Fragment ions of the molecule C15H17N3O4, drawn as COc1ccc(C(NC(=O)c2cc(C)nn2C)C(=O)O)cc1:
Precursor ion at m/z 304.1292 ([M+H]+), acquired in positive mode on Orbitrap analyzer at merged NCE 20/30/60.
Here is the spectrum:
56.0493(14)  94.0411(11)  95.0489(5)  97.0758(90)  109.0646(31)  121.0647(4)  123.0552(16)  135.0439(4)  137.0597(22)  140.0818(75)  162.0551(26)  165.0547(73)  196.0718(6)  201.1025(4)  258.1237(65)  304.1292(100)
